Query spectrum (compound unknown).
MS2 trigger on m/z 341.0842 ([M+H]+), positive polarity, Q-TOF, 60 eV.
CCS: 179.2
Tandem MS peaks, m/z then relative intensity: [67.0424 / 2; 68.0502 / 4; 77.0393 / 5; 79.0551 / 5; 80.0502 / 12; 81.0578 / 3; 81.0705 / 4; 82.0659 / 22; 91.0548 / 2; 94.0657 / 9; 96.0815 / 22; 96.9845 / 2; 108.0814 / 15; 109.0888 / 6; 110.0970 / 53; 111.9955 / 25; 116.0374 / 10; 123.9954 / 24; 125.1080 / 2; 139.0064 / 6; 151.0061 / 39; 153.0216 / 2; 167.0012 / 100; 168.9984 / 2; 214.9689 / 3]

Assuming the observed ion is [M+H]+, M is 341.0842 - 1.0073 = 340.0769 Da.
At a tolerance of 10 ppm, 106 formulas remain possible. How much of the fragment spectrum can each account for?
C12H16N6O2S2 -2.0 ppm, 100%
C14H17ClN4O2S +2.5 ppm, 100%
C12H13F5N4S -3.5 ppm, 100%
C14H17ClN4O2S and C12H16N6O2S2 explain the fragments about equally well. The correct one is C14H17ClN4O2S (+2.5 ppm, RDBE 8).
Annotated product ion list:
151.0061 C7H4ClN2+, loss of C7H14N2O2S
116.0374 C7H4N2+, loss of C7H14ClN2O2S
110.0970 C7H12N+, loss of C7H6ClN3O2S
108.0814 C7H10N+, loss of C7H8ClN3O2S
96.0815 C6H10N+, loss of C8H8ClN3O2S
82.0659 C5H8N+, loss of C9H10ClN3O2S
80.0502 C5H6N+, loss of C9H12ClN3O2S
Substructure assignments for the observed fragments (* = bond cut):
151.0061 *c1c[nH]c2ncc(Cl)cc12
116.0374 *c1cnc2[nH]cc(*)c2c1
110.0970 *CCC1(C*)CCCN1
108.0814 *CCC1(C*)CCCN1
Output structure O=S(=O)(c1c[nH]c2ncc(Cl)cc12)N1CCC2(CCCN2)C1, formula C14H17ClN4O2S.
